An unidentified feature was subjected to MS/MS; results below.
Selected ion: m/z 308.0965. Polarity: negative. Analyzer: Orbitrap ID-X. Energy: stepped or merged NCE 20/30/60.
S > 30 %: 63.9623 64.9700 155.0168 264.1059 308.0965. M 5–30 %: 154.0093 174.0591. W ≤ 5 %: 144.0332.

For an [M-H]- ion, the uncharged species has mass 308.0965 + 1.0073 = 309.1038 Da.
Formula: C15H19NO4S, +1.0 ppm, RDBE 7 (one of 20 candidates at 5 ppm).
Major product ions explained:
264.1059 C14H18NO2S-, loss of carbon dioxide (CO2)
174.0591 C7H12NO2S-, loss of C8H6O2
155.0168 C7H7O2S-, loss of C8H11NO2
154.0093 C7H6O2S-, loss of C8H12NO2
64.9700 HO2S-, loss of C15H17NO2
63.9623 O2S-, loss of C15H18NO2
Answer: C15H19NO4S, c1cc(S(=O)(=O)N2CC(C)=CC(C)C2)cc(C)c1C(=O)O
